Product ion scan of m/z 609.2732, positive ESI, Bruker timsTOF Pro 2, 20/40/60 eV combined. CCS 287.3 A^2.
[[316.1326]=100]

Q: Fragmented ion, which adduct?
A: [2M+Na]+
Q: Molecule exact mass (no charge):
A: 293.1427
Q: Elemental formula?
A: C16H20FNO3
